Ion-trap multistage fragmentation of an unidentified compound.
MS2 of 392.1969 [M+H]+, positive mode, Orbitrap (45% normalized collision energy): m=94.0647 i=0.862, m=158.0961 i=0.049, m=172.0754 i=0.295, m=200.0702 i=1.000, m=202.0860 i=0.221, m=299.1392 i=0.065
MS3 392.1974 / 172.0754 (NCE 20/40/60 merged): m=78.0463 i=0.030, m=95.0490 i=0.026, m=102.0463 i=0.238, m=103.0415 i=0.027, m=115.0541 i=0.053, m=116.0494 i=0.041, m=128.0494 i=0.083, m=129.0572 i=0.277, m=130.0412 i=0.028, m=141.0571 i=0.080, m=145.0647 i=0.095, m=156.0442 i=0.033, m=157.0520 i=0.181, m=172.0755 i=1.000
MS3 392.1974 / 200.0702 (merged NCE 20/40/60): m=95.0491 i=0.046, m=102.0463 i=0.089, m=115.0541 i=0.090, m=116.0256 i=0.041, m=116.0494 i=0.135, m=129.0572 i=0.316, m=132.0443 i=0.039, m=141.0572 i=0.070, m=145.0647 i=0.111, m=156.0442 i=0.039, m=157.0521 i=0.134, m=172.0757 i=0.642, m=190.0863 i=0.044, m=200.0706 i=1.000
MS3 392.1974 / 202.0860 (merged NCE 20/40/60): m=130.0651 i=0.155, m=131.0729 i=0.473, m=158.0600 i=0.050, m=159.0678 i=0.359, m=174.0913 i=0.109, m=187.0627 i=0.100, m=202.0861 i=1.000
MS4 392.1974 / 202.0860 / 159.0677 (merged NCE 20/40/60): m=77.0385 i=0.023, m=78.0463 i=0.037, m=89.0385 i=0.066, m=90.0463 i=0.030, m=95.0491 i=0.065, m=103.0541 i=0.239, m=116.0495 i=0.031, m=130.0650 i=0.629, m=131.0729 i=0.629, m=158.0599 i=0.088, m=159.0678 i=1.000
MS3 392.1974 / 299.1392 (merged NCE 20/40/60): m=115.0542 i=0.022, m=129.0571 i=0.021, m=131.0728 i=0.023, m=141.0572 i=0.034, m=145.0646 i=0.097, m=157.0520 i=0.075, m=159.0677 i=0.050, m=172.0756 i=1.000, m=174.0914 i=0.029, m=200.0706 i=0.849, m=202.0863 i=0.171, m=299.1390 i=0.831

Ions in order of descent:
C23H26N3O3+, minus C12H16N2O2 gives C11H10NO+
C23H26N3O3+, minus C11H16N2O gives C12H10NO2+
C23H26N3O3+, minus C11H14N2O gives C12H12NO2+, minus C2H3O gives C10H9NO+
C23H26N3O3+, minus C6H7N gives C17H19N2O3+
1. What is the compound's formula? C23H25N3O3
2. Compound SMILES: COc1ccc2cc(C(=O)N3CCC(O)(Cc4ccncc4)CC3)c(C)nc2c1
